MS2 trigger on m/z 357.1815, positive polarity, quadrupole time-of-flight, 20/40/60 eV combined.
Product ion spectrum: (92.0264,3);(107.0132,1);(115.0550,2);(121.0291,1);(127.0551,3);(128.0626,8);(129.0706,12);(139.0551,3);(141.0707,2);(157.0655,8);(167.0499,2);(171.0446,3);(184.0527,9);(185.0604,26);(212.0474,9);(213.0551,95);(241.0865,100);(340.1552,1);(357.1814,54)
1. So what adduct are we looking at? [M+H]+
2. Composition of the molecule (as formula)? C20H24N2O4
3. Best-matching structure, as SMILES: CCOc1ccccc1Oc1ccccc1C(=O)N1CCOC(CN)C1
